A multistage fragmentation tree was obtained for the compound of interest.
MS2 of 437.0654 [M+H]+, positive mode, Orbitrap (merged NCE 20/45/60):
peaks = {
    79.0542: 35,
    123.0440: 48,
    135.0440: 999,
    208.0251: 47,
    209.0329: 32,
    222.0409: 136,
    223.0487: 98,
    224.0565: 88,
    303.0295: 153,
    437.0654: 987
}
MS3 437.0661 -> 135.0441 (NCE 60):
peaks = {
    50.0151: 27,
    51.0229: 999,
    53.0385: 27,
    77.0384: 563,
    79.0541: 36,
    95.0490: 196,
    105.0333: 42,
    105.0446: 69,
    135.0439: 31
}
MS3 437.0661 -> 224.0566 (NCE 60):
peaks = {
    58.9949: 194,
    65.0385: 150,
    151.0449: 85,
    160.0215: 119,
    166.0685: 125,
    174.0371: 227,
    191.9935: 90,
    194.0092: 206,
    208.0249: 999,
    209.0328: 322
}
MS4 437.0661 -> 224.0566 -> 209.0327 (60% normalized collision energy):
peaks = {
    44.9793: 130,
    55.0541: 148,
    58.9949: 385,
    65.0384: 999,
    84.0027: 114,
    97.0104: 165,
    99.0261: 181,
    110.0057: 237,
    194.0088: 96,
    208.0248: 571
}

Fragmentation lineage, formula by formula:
C19H21N2O4S3+ -(C11H14N2O2S3)-> C8H7O2+
C19H21N2O4S3+ -(C8H7NO4S)-> C11H14NS2+ -(CH3)-> C10H11NS2+
{"formula": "C19H20N2O4S3", "smiles": "CC(C)(C)c1csc(-c2csc(S(=O)(=O)NCc3ccc4c(c3)OCO4)c2)n1", "name": "N-[(2H-1,3-BENZODIOXOL-5-YL)METHYL]-4-(4-TERT-BUTYL-1,3-THIAZOL-2-YL)THIOPHENE-2-SULFONAMIDE"}
